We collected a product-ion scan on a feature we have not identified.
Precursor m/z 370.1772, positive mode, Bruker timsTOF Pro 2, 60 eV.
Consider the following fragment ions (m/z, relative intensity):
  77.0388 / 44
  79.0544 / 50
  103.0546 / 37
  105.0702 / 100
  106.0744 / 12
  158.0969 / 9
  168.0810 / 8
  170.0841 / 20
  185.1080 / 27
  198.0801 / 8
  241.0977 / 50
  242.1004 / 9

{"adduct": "[M+H]+", "formula": "C20H23N3O4", "smiles": "Cc1cccc(Oc2ncccc2NC(=O)C(=O)N2CCCC(O)C2)c1C", "name": "N-[2-(2,3-dimethylphenoxy)pyridin-3-yl]-2-(3-hydroxypiperidin-1-yl)-2-oxoacetamide"}
